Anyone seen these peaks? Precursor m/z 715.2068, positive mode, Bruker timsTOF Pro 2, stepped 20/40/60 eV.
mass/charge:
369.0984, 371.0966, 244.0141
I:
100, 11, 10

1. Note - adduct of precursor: [2M+Na]+
2. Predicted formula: C18H19ClN2O3
